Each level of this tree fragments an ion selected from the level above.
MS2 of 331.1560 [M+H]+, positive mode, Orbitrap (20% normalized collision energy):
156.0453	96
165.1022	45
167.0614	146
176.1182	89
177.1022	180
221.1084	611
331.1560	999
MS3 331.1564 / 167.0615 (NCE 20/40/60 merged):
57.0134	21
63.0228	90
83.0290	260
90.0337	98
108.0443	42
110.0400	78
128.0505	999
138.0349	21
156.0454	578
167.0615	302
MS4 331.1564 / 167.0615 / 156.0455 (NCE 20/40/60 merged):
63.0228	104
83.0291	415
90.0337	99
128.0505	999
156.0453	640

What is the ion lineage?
C17H20FN4O2+, minus C9H12N2O gives C8H8FN2O+
Question: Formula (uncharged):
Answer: C17H19FN4O2
Question: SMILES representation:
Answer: Cc1ccc(OCC2CCN(C(=O)c3cc(C)c(F)cn3)C2)nn1
